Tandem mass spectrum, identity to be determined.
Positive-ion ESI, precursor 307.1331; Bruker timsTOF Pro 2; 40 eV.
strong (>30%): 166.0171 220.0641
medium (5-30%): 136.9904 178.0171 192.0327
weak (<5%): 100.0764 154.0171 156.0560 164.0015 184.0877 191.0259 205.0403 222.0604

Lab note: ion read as [M+H]+, so M = 307.1331 - 1.0073 = 306.1258 Da.
Formula: C15H19ClN4O, +3.5 ppm, RDBE 8 (one of 41 candidates at 10 ppm).
Interpreting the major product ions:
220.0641 C11H11ClN3+, loss of morpholine (C4H9NO)
192.0327 C9H7ClN3+, loss of C6H13NO
178.0171 C8H5ClN3+, loss of C7H15NO
166.0171 C7H5ClN3+, loss of C8H15NO
136.9904 C6H2ClN2+, loss of C9H18N2O
Fragment-to-structure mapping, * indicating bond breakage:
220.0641 *CC1CCCN1c1ncc(C#N)cc1Cl
192.0327 *CCCN(*)c1ncc(C#N)cc1Cl
178.0171 *CCN(*)c1ncc(C#N)cc1Cl
166.0171 *CN(*)c1ncc(C#N)cc1Cl
Confirmed: N#Cc1cnc(N2CCCC2CN2CCOCC2)c(Cl)c1 (C15H19ClN4O).
